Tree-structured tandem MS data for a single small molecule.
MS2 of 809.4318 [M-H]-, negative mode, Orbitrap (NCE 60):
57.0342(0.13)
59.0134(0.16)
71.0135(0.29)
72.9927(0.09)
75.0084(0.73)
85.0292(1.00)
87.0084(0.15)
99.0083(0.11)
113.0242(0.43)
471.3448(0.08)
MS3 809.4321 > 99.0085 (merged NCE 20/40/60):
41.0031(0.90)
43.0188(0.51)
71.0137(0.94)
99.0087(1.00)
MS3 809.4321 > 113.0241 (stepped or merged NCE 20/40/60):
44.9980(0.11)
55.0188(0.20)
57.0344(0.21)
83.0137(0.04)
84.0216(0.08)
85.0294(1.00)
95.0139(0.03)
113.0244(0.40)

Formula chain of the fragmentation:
C42H65O15- -(C38H62O12)-> C4H3O3-
C42H65O15- -(C37H60O12)-> C5H5O3-
{"formula": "C42H66O15", "class": "Prenol lipids / Terpene glycosides", "np_class": "Terpenoids; Triterpenoids", "smiles": "C12(C)CCC(OC3OC(C(=O)O)C(O)C(O)C3O)C(C)(CO)C1CCC1(C)C2CC=C2C3CC(C)(C)CCC3(C(=O)OC3OC(CO)C(O)C(O)C3O)CCC21C", "name": "Ilexoside xlviii"}
